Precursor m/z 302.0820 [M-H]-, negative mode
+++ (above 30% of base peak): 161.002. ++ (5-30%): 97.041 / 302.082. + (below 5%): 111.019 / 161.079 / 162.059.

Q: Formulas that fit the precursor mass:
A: C11H17N3O5S (+1.3 ppm), C14H14ClN5O (+1.9 ppm), C12H19ClN3O2P (-3.5 ppm); 55 CHNOPSFCl formulas within 10 ppm
Q: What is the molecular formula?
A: C11H17N3O5S
Q: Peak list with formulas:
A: 161.002 C4H5N2O3S-, 97.041 C4H5N2O-
Q: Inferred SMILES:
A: Cc1onc(N)c1S(=O)(=O)N1C(C(=O)O)CCC1(C)C
Q: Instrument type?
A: Bruker timsTOF Pro 2
Q: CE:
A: 20 eV
Q: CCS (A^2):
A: 161.7
